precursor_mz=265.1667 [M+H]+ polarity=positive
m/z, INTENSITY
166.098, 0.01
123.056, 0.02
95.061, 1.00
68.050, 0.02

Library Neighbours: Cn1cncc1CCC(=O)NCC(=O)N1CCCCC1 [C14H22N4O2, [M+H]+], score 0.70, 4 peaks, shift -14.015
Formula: C13H20N4O2
Smiles: N1CCN(C(=O)Cc2cnn(C)c2)C(CCC)C1=O
Instrument: Bruker timsTOF Pro 2
Collision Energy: 60 eV
Ccs: 168.2
